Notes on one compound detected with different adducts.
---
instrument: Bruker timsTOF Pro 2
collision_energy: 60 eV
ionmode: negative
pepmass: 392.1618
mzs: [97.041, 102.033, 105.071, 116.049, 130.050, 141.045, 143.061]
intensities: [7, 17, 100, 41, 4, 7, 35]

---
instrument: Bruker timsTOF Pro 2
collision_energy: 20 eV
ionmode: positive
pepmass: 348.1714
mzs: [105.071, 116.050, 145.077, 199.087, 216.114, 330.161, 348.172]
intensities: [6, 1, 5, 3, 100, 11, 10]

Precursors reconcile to 347.1636 from 392.1618 as [M+HCOO]-, 347.1641 from 348.1714 as [M+H]+.
Question: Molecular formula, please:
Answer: C21H21N3O2
Question: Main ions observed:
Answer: from the [M+H]+ precursor, 330.161 C21H20N3O+; 216.114 C12H14N3O+; 199.087 C12H11N2O+; 145.077 C9H9N2+; 105.071 C8H9+
Question: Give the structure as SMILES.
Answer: Cc1ccccc1CC(=O)NC1CCN(Cc2ccc(C#N)cc2)C1=O
